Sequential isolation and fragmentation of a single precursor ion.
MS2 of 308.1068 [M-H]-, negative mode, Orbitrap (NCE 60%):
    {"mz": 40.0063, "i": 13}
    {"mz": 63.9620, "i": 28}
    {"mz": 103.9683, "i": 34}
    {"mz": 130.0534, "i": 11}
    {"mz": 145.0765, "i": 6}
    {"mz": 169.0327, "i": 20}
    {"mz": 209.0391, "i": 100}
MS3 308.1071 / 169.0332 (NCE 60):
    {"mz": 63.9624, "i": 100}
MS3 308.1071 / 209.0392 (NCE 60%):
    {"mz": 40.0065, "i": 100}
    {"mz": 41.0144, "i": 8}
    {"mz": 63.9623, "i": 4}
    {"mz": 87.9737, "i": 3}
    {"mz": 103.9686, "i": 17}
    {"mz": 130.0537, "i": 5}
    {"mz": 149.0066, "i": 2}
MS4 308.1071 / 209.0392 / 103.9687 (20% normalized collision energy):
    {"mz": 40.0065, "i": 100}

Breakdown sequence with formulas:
C14H18N3O3S-, minus C6H9N3O gives C8H9O2S-
formula: C14H19N3O3S
smiles: CCc1ccccc1S(=O)(=O)Nc1nnc(C(C)(C)C)o1
